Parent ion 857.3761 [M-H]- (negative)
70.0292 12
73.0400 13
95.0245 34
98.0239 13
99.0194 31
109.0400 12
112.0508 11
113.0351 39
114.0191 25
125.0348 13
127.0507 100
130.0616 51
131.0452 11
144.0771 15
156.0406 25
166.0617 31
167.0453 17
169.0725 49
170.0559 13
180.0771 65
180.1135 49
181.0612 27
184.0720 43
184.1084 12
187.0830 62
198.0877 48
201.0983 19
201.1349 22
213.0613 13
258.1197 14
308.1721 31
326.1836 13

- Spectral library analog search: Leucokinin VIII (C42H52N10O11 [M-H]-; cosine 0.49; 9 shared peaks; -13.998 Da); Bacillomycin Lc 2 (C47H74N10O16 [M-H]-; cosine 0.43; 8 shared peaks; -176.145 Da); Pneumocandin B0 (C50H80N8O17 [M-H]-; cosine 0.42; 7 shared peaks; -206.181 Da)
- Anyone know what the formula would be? C33H54N12O15
- What's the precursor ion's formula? C33H53N12O15-
- Major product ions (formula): 187.0830 C6H11N4O3-, 180.1135 C9H14N3O-, 180.0771 C8H10N3O2-, 130.0616 C4H8N3O2-, 127.0507 C5H7N2O2-
- Best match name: Nonathymulin
- SMILES: CC(NC(=O)C1CCC(=O)N1)C(=O)NC(CCCCN)C(=O)NC(CO)C(=O)NC(CCC(N)=O)C(=O)NCC(=O)NCC(=O)NC(CO)C(=O)NC(CC(N)=O)C(=O)O
- Instrument: Orbitrap ID-X
- CE: NCE 60%
